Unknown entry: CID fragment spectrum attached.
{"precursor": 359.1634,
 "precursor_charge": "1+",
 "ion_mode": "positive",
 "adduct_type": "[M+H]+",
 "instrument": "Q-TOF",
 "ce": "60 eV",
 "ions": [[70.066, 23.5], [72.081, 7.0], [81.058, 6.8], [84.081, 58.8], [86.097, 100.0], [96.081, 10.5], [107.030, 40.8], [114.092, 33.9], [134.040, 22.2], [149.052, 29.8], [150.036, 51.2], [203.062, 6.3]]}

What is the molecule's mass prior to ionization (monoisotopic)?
358.1554
Precursor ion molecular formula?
C17H20FN6O2+
Write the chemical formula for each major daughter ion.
149.052 C8H6FN2+; 114.092 C6H12NO+; 107.030 C7H4F+; 96.081 C6H10N+; 86.097 C5H12N+; 84.081 C5H10N+; 72.081 C4H10N+; 70.066 C4H8N+
Deduce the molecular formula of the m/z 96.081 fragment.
C6H10N+
Seeing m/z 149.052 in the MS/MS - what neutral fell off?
C9H14N4O2
Give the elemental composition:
C17H19FN6O2
What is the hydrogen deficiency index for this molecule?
11
functional_groups:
tertiary amine; benzene ring; morpholine; aryl fluoride
What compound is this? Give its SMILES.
CC1CN(C)CC(c2nc(-c3ccc(Cn4cncn4)c(F)c3)no2)O1
